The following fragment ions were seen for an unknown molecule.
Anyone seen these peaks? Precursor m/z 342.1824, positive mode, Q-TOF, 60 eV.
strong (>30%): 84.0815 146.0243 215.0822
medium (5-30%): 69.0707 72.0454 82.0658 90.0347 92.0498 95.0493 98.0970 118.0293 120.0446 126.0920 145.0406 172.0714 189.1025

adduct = [M+H]+
formula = C19H23N3O3
smiles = CN1CCCCC(C(=O)Nc2cccc(-c3nc(C)c(C)o3)c2)C1=O
